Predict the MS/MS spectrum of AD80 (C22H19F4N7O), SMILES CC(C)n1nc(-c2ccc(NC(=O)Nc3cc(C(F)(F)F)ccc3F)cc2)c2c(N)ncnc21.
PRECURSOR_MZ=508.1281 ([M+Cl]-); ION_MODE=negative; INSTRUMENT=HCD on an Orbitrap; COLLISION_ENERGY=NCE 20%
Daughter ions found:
178.0283: 5%
267.1353: 9%
293.1144: 100%
472.1490: 14%
